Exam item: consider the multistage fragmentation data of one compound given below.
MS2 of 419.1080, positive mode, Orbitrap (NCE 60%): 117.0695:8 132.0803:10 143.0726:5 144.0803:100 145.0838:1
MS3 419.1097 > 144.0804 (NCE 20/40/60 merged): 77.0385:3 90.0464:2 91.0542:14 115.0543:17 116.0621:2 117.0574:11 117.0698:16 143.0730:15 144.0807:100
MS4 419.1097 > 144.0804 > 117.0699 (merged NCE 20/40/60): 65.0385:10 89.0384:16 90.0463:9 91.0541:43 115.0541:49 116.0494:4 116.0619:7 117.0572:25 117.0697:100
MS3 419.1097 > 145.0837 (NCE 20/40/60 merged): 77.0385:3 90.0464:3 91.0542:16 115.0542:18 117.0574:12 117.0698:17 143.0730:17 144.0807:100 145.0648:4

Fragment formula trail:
C20H23N2O4S2+ -(C10H13NO4S2)-> C10H10N+ -(CHN)-> C9H9+
Name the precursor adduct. [M+H]+
Formula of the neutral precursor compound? C20H22N2O4S2
Resolved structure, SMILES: O=S1(=O)CC(NCCc2c[nH]c3ccccc23)C(S(=O)(=O)c2ccccc2)C1
